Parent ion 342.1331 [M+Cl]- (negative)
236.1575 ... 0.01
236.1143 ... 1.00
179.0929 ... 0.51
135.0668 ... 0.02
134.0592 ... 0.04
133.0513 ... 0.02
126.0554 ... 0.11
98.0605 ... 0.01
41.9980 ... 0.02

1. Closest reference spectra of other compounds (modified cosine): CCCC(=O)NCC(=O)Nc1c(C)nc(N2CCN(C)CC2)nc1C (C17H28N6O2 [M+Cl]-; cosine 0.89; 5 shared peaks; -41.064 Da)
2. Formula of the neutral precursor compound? C14H21N5O3
3. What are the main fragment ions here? 236.1143 C10H14N5O2-, 179.0929 C8H11N4O-, 134.0592 C6H6N4-
4. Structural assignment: CCCC(=O)NCC(=O)Nc1cnc(N2CCOCC2)nc1
5. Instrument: Orbitrap ID-X
6. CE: 60% (normalized)
